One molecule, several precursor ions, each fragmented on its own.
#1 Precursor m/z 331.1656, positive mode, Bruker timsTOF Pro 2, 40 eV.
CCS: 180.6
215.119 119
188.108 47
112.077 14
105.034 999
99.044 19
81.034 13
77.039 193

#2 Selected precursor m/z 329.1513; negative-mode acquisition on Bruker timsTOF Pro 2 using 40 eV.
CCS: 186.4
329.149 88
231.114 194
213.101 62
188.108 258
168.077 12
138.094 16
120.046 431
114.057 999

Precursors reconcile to 330.1583 from 331.1656 as [M+H]+, 330.1586 from 329.1513 as [M-H]-.
Question: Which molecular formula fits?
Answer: C18H22N2O4
Question: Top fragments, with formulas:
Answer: from the [M+H]+ precursor, 215.119 C13H15N2O+; 188.108 C12H14NO+; 105.034 C7H5O+; 77.039 C6H5+
Question: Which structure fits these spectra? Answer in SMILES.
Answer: O=C(NCC1(C(=O)O)CC1)C1CCN(C(=O)c2ccccc2)CC1
